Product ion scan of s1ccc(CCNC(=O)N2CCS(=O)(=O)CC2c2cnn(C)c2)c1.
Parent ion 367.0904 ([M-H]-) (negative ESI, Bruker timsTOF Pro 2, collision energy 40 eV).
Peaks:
63.9635 87 [O2S-], 65.0149 13 [C3HN2-], 81.0458 54 [C4H5N2-], 95.0628 70 [C5H7N2-], 107.0598 13 [C6H7N2-], 122.0725 100 [C6H8N3-], 152.0162 22 [C7H6NOS-], 152.0194 57, 152.0258 16, 152.0283 8 [C6H6N3S-], 214.0682 14
